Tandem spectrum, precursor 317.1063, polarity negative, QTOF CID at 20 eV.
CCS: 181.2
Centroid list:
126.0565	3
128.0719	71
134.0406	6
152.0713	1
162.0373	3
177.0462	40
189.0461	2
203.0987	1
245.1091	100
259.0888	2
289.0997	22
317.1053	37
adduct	[M-H]-
neutral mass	318.1128
precursor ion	C15H14FN4O3-
fragments	128.0719 C6H10NO2-, 126.0565 C6H8NO2-
formula	C15H15FN4O3
rdbe	10
groups	carboxylic acid, amide, benzene ring, pyrrolidine, aryl fluoride
smiles	CC1(C(=O)O)CCN(C(=O)c2cn(-c3ccc(F)cc3)nn2)C1
